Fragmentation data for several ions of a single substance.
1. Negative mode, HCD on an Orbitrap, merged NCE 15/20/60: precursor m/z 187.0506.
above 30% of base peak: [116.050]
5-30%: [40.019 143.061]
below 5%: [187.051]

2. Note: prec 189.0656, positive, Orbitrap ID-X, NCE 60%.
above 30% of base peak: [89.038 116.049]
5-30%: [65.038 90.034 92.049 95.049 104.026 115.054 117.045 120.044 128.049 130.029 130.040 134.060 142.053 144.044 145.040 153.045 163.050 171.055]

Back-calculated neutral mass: 188.0579 from 187.0506 as [M-H]-, 188.0583 from 189.0656 as [M+H]+.
{"formula": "C10H8N2O2", "fragments": "from the [M-H]- precursor, 143.061 C9H7N2-", "smiles": "O=C(O)c1ccccc1-n1cccn1", "name": "2-(1H-pyrazol-1-yl)benzoic acid"}
